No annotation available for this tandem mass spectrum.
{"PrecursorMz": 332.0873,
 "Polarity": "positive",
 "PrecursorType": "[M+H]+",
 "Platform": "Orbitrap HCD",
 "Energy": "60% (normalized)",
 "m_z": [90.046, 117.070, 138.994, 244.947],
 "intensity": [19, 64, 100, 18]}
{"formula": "C18H18ClNOS", "smiles": "O=C(c1ccccc1Cl)N1CCSC(c2ccccc2)CC1"}
